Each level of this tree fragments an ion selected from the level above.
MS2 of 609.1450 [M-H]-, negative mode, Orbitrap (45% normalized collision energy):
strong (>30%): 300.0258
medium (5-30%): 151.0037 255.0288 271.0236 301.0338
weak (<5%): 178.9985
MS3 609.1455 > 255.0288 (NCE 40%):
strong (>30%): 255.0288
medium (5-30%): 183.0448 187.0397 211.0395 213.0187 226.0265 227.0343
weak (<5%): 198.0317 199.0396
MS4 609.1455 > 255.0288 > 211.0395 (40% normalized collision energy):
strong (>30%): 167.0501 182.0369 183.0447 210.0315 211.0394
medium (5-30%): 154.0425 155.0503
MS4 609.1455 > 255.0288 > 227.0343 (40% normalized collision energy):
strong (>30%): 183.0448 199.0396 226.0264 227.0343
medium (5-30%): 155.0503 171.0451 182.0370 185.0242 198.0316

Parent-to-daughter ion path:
C27H29O16- -(C13H22O11)-> C14H7O5- -(CO2)-> C13H7O3-
C27H29O16- -(C13H22O11)-> C14H7O5- -(CO)-> C13H7O4-
Formula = C27H30O16
Class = Flavonoid glycosides
Smiles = CC1OC(OCC2OC(Oc3c(-c4ccc(O)c(O)c4)oc4cc(O)cc(O)c4c3=O)C(O)C(O)C2O)C(O)C(O)C1O
